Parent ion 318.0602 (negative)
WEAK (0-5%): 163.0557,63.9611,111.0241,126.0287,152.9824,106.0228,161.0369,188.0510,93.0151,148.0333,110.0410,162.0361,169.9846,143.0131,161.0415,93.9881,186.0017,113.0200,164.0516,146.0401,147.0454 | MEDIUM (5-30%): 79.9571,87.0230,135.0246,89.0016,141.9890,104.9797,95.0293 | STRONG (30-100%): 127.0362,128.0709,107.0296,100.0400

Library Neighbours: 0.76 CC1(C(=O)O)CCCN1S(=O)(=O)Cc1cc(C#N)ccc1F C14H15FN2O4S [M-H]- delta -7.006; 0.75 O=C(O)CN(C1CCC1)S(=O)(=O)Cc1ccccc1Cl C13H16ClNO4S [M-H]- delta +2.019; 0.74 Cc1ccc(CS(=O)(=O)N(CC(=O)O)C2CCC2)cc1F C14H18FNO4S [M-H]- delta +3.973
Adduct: [M-H]-
Formula: C13H15F2NO4S
Precursor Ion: C13H14F2NO4S-
Groups: carboxylic acid, sulfonamide, benzene ring, aryl fluoride
Smiles: O=C(O)CN(C1CCC1)S(=O)(=O)Cc1ccc(F)cc1F
Instrument: Bruker timsTOF Pro 2
Collision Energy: 60 eV
Ccs: 174.9
